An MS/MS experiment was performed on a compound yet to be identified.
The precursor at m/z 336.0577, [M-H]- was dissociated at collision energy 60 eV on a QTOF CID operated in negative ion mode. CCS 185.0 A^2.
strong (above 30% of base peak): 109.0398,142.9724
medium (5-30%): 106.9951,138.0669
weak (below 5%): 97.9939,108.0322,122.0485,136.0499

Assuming [M-H]-, what neutral mass results? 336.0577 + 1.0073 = 337.0650 Da.
Mass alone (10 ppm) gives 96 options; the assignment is C15H16ClN3O2S, error -0.6 ppm, RDBE 9.
Fragments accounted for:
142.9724 C6H4ClS-, loss of C9H11N3O2
138.0669 C6H8N3O-, loss of C9H7ClOS
136.0499 C6H6N3O-, loss of C9H9ClOS
109.0398 C5H5N2O-, loss of C10H10ClNOS
106.9951 C6H3S-, loss of C9H12ClN3O2
Interpreted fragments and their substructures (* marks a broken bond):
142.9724 *Sc1ccccc1Cl
138.0669 *NCc1nc(C)cc(=O)[nH]1
136.0499 *NCc1nc(C)cc(=O)[nH]1
109.0398 *c1nc(C)cc(=O)[nH]1
Here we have 2-[(2-chlorophenyl)sulfanyl]-N-[(4-methyl-6-oxo-1,6-dihydropyrimidin-2-yl)methyl]propanamide, C15H16ClN3O2S, whose SMILES is c1ccc(Cl)c(SC(C)C(=O)NCc2nc(C)cc(=O)[nH]2)c1.
FYI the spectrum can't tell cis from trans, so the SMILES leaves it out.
